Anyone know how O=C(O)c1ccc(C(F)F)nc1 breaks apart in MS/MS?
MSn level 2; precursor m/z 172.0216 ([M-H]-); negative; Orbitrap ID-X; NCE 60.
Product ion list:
#1 50.003,0.044
#2 58.010,0.073
#3 76.019,0.032 "C5H2N-"
#4 88.019,1.000 "C6H2N-"
#5 108.026,0.153 "C6H3FN-"
#6 128.032,0.242 "C6H4F2N-"
